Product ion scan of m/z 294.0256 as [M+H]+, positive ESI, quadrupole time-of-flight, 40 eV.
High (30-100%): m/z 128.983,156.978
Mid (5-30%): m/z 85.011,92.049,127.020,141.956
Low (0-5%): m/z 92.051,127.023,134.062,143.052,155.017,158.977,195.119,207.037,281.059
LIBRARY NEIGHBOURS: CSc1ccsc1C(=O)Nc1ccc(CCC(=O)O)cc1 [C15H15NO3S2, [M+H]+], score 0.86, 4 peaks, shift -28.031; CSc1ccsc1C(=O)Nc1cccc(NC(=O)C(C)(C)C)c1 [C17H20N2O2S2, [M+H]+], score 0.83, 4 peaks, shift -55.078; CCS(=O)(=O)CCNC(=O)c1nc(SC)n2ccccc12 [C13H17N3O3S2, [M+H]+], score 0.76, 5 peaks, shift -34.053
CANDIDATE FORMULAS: C13H11NO3S2 (+1.0 ppm), C6H8F4N3O4P (-1.8 ppm), C7H14Cl2FN3O2S (+5.3 ppm), C7H16ClNO5S2 (+8.5 ppm); 53 CHNOPSFCl formulas within 10 ppm
FORMULA: C13H11NO3S2
FRAGMENTS: 156.978 C6H5OS2+; 128.983 C5H5S2+; 85.011 C4H5S+
RDBE: 9
SMILES: CSc1ccsc1C(=O)Nc1ccc(C(=O)O)cc1
NAME: 4-[3-(methylsulfanyl)thiophene-2-amido]benzoic acid
